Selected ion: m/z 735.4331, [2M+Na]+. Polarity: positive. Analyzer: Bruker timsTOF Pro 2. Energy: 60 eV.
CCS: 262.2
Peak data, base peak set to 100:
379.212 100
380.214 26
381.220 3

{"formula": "C20H28N4O2", "precursor_ion": "C40H56N8NaO4+"}
